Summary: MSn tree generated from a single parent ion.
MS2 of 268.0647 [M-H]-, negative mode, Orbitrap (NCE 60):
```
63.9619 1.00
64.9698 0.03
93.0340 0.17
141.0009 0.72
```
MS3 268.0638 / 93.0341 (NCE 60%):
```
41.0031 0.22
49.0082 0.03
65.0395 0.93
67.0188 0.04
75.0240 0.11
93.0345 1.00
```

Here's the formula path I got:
C12H14NO4S-, minus C6H9NO3S gives C6H5O-
What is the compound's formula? C12H15NO4S. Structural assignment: O=C(O)C1CCCCN1S(=O)(=O)c1ccccc1.
